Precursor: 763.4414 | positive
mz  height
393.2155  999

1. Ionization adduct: [2M+Na]+
2. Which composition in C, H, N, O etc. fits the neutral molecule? C22H30N2O3
3. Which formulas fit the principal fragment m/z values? 393.2155 C22H30N2NaO3+
4. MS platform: Bruker timsTOF Pro 2
5. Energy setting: stepped 20/40/60 eV
6. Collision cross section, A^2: 275.5
